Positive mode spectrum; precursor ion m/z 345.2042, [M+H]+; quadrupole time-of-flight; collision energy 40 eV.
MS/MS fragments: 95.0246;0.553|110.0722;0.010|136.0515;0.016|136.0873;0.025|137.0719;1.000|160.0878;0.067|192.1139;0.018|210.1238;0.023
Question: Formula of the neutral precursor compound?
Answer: C17H24N6O2
Question: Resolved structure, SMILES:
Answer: COC1CC(c2nc(C3CC3)n[nH]2)N(C(=O)c2cn(C(C)C)cn2)C1
